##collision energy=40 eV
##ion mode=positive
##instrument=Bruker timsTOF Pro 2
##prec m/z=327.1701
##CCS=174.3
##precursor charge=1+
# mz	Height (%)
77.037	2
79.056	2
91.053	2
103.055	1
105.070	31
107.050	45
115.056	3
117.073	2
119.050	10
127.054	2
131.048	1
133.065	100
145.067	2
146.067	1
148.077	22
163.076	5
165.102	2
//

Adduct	[M+H]+
Fragments	163.076 C10H11O2+, 148.077 C9H10NO+, 133.065 C9H9O+, 119.050 C8H7O+, 107.050 C7H7O+, 105.070 C8H9+
Formula	C19H22N2O3
Groups	amide, alcohol, secondary amine, benzene ring
Smiles	CNC(=O)c1cccc(CNC2c3ccccc3OCC2CO)c1
